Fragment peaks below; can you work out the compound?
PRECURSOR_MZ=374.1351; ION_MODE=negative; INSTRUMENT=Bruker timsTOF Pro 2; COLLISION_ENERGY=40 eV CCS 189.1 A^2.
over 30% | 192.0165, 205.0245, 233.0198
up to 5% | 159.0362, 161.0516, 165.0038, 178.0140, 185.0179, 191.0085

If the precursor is [M-H]-, then M = 374.1351 + 1.0073 = 375.1424 Da.
Of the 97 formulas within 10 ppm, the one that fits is C19H22FN3O2S (+1.9 ppm, RDBE 10).
Identify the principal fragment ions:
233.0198 C11H6FN2OS-, loss of C8H15NO
205.0245 C10H6FN2S-, loss of C9H15NO2
192.0165 C9H5FN2S-, loss of C10H16NO2
185.0179 C10H5N2S-, loss of C9H16FNO2
Fragment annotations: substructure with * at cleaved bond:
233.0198 *C(=O)CSc1ncc(-c2ccc(F)cc2)[nH]1
205.0245 *CSc1ncc(-c2ccc(F)cc2)[nH]1
192.0165 *Sc1ncc(-c2ccc(F)cc2)[nH]1
185.0179 *CSc1ncc(-c2ccc(*)cc2)[nH]1
In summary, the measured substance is O=C(CSc1ncc(-c2ccc(F)cc2)[nH]1)N1CCOC2CCCCC21, of composition C19H22FN3O2S.
